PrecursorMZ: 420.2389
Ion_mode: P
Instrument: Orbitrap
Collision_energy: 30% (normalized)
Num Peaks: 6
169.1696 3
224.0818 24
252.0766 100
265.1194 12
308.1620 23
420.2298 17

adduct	[M+H]+
neutral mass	419.2321
formula	C24H29N5O2
precursor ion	C24H30N5O2+
fragments	252.0766 C14H10N3O2+; 224.0818 C13H10N3O+; 169.1696 C10H21N2+
rdbe	13
smiles	O=C(Cn1cccc1-c1nnc(-c2ccccc2)o1)N1CCN(C2CCCCC2)CC1
name	1-(4-CYCLOHEXYLPIPERAZIN-1-YL)-2-[2-(5-PHENYL-1,3,4-OXADIAZOL-2-YL)-1H-PYRROL-1-YL]ETHAN-1-ONE
